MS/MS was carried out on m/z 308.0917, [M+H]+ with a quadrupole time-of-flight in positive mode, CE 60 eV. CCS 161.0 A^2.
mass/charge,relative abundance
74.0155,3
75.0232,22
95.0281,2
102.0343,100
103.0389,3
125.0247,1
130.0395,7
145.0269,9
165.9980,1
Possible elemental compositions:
C13H16F3NO2S (-3.1 ppm), C19H9N5 (-4.5 ppm), C6H19ClFN7S2 (+9.2 ppm); 56 CHNOPSFCl formulas within 10 ppm
Which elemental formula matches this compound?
C13H16F3NO2S
Enter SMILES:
O=S(=O)(NCC1CCCC1)c1ccccc1C(F)(F)F
